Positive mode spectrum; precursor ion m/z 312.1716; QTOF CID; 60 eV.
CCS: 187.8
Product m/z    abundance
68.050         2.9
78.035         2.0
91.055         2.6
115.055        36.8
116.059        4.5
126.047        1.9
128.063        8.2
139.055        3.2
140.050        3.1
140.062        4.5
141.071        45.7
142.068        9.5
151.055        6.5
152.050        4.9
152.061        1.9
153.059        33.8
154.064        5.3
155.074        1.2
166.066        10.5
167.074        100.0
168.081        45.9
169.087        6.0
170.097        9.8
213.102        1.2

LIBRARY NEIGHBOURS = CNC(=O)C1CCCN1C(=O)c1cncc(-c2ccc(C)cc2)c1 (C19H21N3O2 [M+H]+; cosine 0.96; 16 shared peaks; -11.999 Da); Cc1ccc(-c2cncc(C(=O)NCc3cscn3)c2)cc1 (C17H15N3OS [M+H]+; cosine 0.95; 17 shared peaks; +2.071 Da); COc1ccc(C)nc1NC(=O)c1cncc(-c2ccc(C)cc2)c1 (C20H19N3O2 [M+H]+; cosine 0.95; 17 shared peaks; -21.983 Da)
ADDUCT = [M+H]+
CANDIDATE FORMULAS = C9H23FN7O2P (+2.7 ppm), C18H21N3O2 (+3.0 ppm), C8H19F2N9O2 (+4.3 ppm); 26 CHNOPSFCl formulas within 10 ppm
FORMULA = C18H21N3O2
PRECURSOR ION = C18H22N3O2+
FRAGMENTS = 170.097 C12H12N+; 167.074 C12H9N+; 166.066 C12H8N+; 153.059 C11H7N+; 151.055 C12H7+
GROUPS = amide; methoxy; secondary amine; benzene ring; pyridine; pyrrolidine
SMILES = COC1CNCC1NC(=O)c1cncc(-c2cccc(C)c2)c1
